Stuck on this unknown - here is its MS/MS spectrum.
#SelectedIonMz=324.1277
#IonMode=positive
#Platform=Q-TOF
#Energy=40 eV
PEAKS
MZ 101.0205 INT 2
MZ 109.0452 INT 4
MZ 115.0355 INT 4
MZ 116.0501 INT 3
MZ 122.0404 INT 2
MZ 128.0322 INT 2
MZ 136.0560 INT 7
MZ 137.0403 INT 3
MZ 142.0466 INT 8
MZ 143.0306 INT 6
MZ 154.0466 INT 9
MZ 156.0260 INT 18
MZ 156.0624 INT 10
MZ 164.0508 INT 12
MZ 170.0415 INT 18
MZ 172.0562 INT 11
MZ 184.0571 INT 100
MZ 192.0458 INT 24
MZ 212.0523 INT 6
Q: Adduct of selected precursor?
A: [M+H]+
Q: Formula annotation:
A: C14H15F2N5O2
Q: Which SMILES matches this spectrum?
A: CC(C)c1nnnn1CC(=O)N1CCOc2c(F)ccc(F)c21
